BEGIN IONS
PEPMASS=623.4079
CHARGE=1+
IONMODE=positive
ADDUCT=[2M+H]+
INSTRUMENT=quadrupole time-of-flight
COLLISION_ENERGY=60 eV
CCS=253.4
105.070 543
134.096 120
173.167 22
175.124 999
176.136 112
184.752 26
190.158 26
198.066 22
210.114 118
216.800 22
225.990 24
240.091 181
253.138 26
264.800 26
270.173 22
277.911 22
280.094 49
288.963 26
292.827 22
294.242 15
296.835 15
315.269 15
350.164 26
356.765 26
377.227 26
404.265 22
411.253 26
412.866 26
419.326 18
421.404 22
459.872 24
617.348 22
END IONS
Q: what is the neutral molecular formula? C19H25N3O
Ion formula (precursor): C38H51N6O2+
Identify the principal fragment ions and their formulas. 105.070 C8H9+
What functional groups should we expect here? amide, benzene ring, pyrazole
Predicted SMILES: c1c(C(=O)NCc2ccccc2CC(C)C)nn(C)c1C1CC1
